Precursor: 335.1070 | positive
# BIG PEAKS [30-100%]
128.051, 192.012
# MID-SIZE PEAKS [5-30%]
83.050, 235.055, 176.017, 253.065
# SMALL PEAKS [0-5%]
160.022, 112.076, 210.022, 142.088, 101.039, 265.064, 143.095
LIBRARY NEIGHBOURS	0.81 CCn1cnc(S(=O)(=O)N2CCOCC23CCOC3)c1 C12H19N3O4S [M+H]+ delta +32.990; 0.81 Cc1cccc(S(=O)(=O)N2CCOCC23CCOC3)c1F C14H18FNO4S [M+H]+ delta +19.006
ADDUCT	[M+H]+
FORMULA	C16H18N2O4S
FRAGMENTS	253.065 C11H13N2O3S+, 235.055 C11H11N2O2S+, 192.012 C9H6NO2S+, 176.017 C9H6NOS+, 128.051 C9H6N+, 83.050 C5H7O+
SMILES	O=S(=O)(c1cccc2cccnc12)N1CCOCC12CCOC2
INSTRUMENT	Bruker timsTOF Pro 2
COLLISION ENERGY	40 eV
CCS	165.8
